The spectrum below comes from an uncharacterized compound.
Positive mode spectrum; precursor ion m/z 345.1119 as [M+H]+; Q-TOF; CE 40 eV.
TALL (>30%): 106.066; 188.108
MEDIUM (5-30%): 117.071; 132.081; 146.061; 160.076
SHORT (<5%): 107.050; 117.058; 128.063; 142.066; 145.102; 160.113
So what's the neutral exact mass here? 344.1040
Report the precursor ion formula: C17H18ClN4O2+
What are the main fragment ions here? 188.108 C12H14NO+; 160.076 C10H10NO+; 146.061 C9H8NO+; 132.081 C9H10N+; 106.066 C7H8N+
What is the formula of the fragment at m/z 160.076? C10H10NO+
Loss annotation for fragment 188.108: C5H4ClN3O
Proposed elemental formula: C17H17ClN4O2
Degree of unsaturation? 11
Substructures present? amide; benzene ring; pyrimidine; aryl chloride
Suggested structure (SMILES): O=C(NCc1cccc(NC(=O)C2CCC2)c1)c1ncncc1Cl
